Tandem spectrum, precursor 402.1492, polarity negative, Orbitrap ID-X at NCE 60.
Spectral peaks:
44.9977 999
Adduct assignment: [M+HCOO]-. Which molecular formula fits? C19H23N3O2S. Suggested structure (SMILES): c1ccc(-c2nc(CNC(=O)NC3CCCC4OCCC34)cs2)cc1.
